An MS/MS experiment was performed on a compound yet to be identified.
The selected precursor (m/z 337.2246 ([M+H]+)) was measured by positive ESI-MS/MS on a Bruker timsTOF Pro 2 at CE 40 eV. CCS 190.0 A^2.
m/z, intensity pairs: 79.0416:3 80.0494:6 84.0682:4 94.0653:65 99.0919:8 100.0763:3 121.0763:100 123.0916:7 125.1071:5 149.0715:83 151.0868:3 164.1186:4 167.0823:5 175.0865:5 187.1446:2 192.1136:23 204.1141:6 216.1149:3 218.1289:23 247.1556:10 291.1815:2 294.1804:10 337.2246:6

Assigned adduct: [M+H]+. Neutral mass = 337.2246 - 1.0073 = 336.2173 Da.
Candidate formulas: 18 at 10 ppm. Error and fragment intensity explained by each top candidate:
C17H28N4O3 +3.5 ppm, 100%
C15H25FN8 -3.9 ppm, 63%
C10H25FN10O2 +8.1 ppm, 63%
C22H28N2O -8.4 ppm, 78%
m/z 192.1136 is explained by C17H28N4O3 as C10H14N3O+; no subformula of C22H28N2O matches it.
Going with C17H28N4O3 here - most fragments fit it, +3.5 ppm off, RDBE 6.
Explained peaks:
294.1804 C15H24N3O3+, loss of C2H5N
247.1556 C13H19N4O+, loss of C4H10O2
218.1289 C12H16N3O+, loss of C5H13NO2
192.1136 C10H14N3O+, loss of C7H15NO2
149.0715 C8H9N2O+, loss of C9H20N2O2
121.0763 C7H9N2+, loss of C10H20N2O3
94.0653 C6H8N+, loss of C11H21N3O3
Possible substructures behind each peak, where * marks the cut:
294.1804 *c1cc(C(=O)N2CCN(CC(O)COCC)CC2)ccn1
247.1556 *CN1CCN(C(=O)c2ccnc(N(C)C)c2)CC1
218.1289 *CCN(CC*)C(=O)c1ccnc(N(C)C)c1
149.0715 *C(=O)c1ccnc(N(C)C)c1
Formula C17H28N4O3 - structure CCOCC(O)CN1CCN(C(=O)c2ccnc(N(C)C)c2)CC1.
